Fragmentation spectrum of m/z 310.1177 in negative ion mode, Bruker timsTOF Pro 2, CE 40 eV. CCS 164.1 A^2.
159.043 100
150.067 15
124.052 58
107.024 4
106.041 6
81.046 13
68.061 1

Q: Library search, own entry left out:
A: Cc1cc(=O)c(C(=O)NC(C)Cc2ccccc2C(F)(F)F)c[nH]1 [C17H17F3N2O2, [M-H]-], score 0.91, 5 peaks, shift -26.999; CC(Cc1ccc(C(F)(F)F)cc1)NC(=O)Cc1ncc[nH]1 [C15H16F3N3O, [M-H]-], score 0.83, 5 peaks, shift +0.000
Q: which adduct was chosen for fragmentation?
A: [M-H]-
Q: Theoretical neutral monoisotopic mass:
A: 311.1245
Q: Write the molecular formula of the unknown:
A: C15H16F3N3O
Q: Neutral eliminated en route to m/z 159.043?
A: C7H9N3O
Q: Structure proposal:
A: CC(Cc1ccccc1C(F)(F)F)NC(=O)Cc1ncc[nH]1
Q: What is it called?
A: 2-(1H-imidazol-2-yl)-N-{1-[2-(trifluoromethyl)phenyl]propan-2-yl}acetamide
